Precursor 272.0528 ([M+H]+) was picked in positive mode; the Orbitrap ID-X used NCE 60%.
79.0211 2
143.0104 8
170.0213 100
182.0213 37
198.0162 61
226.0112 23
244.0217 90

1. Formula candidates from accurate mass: C18H9NS (-0.2 ppm), C12H8F3NO3 (-0.4 ppm), C7H14NO8P (-0.7 ppm), C8H15FNO4PS (+4.4 ppm), C15H10FNOS (-4.4 ppm); 19 CHNOPSFCl formulas within 5 ppm
2. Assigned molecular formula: C12H8F3NO3
3. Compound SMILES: C(=O)(OCC)c1c[nH]c2c(F)c(F)c(F)cc2c1=O
